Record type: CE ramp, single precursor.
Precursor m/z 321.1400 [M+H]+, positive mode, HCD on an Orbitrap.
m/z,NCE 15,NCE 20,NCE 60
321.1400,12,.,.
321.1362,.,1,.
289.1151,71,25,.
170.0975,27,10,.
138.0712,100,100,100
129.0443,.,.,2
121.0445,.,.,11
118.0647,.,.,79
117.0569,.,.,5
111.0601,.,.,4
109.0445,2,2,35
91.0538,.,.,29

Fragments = 289.1151 C16H15F2N2O+; 170.0975 C9H13FNO+; 138.0712 C8H9FN+; 121.0445 C8H6F+; 118.0647 C8H8N+; 109.0445 C7H6F+; 91.0538 C7H7+
Formula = C17H18F2N2O2
Smiles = COC(CNC(=O)NCc1ccc(F)cc1)c1cccc(F)c1
